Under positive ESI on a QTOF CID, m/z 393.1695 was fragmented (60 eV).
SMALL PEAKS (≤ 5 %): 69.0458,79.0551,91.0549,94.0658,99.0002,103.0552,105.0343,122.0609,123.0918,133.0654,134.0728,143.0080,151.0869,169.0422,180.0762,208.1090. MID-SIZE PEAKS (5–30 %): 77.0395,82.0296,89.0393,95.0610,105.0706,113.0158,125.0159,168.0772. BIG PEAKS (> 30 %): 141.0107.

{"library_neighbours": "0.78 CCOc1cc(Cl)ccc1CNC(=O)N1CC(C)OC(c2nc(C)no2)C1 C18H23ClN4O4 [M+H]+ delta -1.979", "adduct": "[M+H]+", "candidate_formulas": "C19H25ClN4O3 (+1.8 ppm), C13H24N6O8 (-8.5 ppm), C15H29ClN6S2 (+9.8 ppm); 129 CHNOPSFCl formulas within 10 ppm", "formula": "C19H25ClN4O3", "precursor_ion": "C19H26ClN4O3+", "smiles": "CCOc1c(Cl)cccc1CNC1CCN(c2cc(=O)n(C)c(=O)n2C)C1"}
